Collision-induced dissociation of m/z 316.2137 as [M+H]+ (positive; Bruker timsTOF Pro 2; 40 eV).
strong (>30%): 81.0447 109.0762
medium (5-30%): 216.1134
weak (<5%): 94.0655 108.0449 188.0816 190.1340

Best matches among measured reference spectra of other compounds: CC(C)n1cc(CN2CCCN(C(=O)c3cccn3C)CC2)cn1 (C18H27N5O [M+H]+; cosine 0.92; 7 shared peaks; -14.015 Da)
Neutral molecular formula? C17H25N5O
Determine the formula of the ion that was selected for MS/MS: C17H26N5O+
What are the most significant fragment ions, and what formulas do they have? 216.1134 C12H14N3O+; 190.1340 C11H16N3+; 109.0762 C6H9N2+; 94.0655 C6H8N+; 81.0447 C4H5N2+
Annotated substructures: amide; tertiary amine; pyrazole
Q: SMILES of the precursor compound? CCn1cc(CN2CCCN(C(=O)c3cccn3C)CC2)cn1
